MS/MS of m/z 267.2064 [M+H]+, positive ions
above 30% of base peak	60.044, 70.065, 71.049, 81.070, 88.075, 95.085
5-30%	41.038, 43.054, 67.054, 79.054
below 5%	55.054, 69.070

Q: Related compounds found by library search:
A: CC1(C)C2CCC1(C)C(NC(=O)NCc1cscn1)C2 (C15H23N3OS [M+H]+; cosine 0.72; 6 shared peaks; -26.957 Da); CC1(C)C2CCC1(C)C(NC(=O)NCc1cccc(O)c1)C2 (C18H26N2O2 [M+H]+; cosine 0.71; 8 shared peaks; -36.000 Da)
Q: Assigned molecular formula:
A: C15H26N2O2
Q: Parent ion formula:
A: C15H27N2O2+
Q: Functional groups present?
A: urea
Q: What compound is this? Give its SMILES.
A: O=C(NC1CCOC1)NC1CCC2CCCCC2C1
Q: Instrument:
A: Orbitrap ID-X
Q: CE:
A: 60% (normalized)
